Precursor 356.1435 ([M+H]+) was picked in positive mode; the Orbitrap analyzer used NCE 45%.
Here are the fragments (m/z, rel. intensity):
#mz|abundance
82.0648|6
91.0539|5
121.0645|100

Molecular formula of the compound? C19H21N3O2S. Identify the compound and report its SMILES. COc1cccc(CN2CCC(c3nnc(-c4ccsc4)o3)CC2)c1.
